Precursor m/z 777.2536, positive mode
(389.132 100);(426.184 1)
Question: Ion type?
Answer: [2M+H]+
Question: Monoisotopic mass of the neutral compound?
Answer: 388.1235
Question: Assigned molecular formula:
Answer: C20H18F2N2O4
Question: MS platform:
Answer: Bruker timsTOF Pro 2
Question: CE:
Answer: 20 eV
Question: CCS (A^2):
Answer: 273.1
